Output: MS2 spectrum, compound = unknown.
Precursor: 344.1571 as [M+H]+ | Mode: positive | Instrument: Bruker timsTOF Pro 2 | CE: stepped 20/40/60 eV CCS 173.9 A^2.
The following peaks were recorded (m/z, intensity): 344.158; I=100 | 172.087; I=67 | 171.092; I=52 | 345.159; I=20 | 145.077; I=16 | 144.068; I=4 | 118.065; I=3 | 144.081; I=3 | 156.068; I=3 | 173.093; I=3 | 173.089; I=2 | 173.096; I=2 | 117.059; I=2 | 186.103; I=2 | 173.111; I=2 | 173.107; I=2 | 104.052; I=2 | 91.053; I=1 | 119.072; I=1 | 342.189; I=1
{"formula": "C19H19F2N3O", "smiles": "CC(NCc1cccc(OC(F)F)c1)c1ccc(-n2ccnc2)cc1"}
